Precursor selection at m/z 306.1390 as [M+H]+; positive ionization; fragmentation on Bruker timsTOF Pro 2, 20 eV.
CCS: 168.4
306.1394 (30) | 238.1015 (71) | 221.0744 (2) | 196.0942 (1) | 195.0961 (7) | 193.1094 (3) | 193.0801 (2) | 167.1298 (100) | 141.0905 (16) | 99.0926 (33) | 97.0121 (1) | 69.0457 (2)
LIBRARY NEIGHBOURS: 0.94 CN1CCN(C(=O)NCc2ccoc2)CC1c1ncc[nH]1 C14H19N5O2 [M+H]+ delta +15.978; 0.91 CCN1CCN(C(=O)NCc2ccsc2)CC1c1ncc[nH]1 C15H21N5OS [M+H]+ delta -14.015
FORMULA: C14H19N5OS
FRAGMENTS: 238.1015 C11H16N3OS+, 167.1298 C8H15N4+, 141.0905 C6H11N3O+, 99.0926 C5H11N2+
SMILES: c1cc(CNC(=O)N2CCN(C)C(c3ncc[nH]3)C2)cs1
